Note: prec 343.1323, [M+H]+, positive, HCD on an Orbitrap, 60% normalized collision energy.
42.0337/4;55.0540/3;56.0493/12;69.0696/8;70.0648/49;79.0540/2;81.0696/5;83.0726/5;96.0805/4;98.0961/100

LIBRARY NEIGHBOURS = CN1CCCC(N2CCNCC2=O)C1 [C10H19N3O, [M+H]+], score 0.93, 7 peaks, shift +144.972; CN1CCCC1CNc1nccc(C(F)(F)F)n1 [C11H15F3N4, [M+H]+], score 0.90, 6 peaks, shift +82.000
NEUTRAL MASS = 342.1249
CANDIDATE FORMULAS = C15H22N2O5S (+0.2 ppm), C21H20F2S (-1.0 ppm), C17H19N4O2P (+1.3 ppm); 38 CHNOPSFCl formulas within 5 ppm
FORMULA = C15H22N2O5S
PRECURSOR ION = C15H23N2O5S+
GROUPS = ester; methoxy; secondary amine; sulfonamide; benzene ring; piperidine
SMILES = COC(=O)c1ccc(S(=O)(=O)NC2CCCNC2C)cc1OC
NAME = methyl 2-methoxy-4-[(2-methylpiperidin-3-yl)sulfamoyl]benzoate
